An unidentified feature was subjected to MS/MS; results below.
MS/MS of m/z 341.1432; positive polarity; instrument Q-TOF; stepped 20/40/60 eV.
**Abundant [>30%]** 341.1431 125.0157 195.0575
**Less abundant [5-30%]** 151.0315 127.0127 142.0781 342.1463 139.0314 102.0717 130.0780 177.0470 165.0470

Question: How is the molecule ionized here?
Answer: [M+H]+
Question: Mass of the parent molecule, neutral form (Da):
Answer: 340.1354
Question: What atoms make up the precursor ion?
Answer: C17H23ClFN2O2+
Question: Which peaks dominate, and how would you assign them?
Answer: 195.0575 C11H12ClO+, 142.0781 C11H10+, 125.0157 C7H6Cl+
Question: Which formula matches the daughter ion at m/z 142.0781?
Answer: C11H10+
Question: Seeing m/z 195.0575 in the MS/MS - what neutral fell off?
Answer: C6H11FN2O
Question: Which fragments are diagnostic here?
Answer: 125.0157 = chlorobenzyl
Question: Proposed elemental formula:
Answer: C17H22ClFN2O2
Question: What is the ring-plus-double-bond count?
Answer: 7
Question: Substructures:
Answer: amide; secondary amine; benzene ring; pyrrolidine; aryl chloride
Question: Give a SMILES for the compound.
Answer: O=C(NCC1CC(F)CN1)C1(c2ccccc2Cl)CCOCC1
Question: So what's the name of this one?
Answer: 4-(2-chlorophenyl)-N-{[(2S,4S)-4-fluoropyrrolidin-2-yl]methyl}oxane-4-carboxamide
